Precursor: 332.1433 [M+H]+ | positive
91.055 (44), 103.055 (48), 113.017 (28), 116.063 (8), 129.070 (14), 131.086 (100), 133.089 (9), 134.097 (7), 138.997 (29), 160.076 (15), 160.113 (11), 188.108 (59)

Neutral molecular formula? C17H21N3O2S. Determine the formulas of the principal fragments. 188.108 C12H14NO+; 160.076 C10H10NO+; 138.997 C5H3N2OS+; 131.086 C10H11+; 129.070 C10H9+; 113.017 C4H5N2S+; 103.055 C8H7+; 91.055 C7H7+. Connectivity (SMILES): COCc1csc(NC(=O)N(C)CC2(c3ccccc3)CC2)n1. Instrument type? Bruker timsTOF Pro 2. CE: 40 eV. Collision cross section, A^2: 173.8.
